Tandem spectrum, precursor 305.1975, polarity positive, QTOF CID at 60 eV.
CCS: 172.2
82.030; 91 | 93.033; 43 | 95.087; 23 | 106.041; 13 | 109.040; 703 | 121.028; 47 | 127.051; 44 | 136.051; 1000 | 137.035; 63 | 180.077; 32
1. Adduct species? [M+H]+
2. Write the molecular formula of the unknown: C16H24N4O2
3. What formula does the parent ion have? C16H25N4O2+
4. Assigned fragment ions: 136.051 C6H6N3O+; 109.040 C5H5N2O+; 82.030 C4H4NO+
5. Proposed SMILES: COc1cnc(C(=O)N2CCN(C)CC23CCCCC3)nc1
